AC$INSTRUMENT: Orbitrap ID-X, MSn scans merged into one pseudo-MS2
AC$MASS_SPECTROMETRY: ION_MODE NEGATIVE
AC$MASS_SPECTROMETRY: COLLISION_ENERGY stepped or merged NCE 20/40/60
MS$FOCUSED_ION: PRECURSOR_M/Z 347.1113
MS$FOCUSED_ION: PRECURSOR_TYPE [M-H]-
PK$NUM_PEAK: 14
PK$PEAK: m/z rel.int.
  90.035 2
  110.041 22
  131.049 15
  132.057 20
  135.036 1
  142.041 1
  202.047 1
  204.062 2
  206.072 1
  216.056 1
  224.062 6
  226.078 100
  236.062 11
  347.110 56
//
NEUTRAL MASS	348.1187
FORMULA	C20H14F2N4
PRECURSOR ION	C20H13F2N4-
FRAGMENTS	236.062 C14H7FN3-; 110.041 C6H5FN-
NAME	N2,N3-bis(4-fluorophenyl)quinoxaline-2,3-diamine
SMILES	Fc1ccc(Nc2nc3ccccc3nc2Nc2ccc(F)cc2)cc1
